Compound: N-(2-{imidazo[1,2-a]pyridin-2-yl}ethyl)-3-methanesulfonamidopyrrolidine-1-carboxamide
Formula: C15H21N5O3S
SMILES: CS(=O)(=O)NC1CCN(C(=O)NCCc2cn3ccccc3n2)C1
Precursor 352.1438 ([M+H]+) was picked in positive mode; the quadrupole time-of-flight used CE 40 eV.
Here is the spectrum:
| m/z | rel. int. | ion |
|---|---|---|
| 188.0826 | 100 | C10H10N3O+ |
| 145.0764 | 26 | C9H9N2+ |
| 132.0686 | 5 | C8H8N2+ |
Collision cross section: 174.6
